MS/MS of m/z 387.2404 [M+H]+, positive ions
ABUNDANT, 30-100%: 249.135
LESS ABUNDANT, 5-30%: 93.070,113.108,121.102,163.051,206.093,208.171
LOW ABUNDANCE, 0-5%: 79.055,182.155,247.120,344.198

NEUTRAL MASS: 386.2318
FORMULA: C21H30N4O3
FRAGMENTS: 249.135 C12H17N4O2+, 206.093 C10H12N3O2+, 163.051 C8H7N2O2+, 121.102 C9H13+, 113.108 C6H13N2+
SMILES: O=C(CCC1CCCCC1)N1CCN(CCn2c(=O)oc3cccnc32)CC1
INSTRUMENT: Bruker timsTOF Pro 2
COLLISION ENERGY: 40 eV
CCS: 205.6
